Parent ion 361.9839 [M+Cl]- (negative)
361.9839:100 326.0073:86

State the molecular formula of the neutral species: C14H14ClNO2S2
SMILES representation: O=C(NCC1(O)CCCc2sccc21)c1ccc(Cl)s1
Instrument: Orbitrap ID-X
Collision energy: 15% (normalized)
